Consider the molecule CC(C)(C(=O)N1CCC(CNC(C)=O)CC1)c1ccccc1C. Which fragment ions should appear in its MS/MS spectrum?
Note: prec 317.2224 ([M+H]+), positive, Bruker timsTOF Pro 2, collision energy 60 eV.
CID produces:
	133.102 : 86 C10H13+
	105.070 : 999
	103.055 : 49
	98.097 : 108 C6H12N+
	93.070 : 51 C7H9+
	91.054 : 34 C7H7+
	79.055 : 54 C6H7+
	77.040 : 60 C6H5+
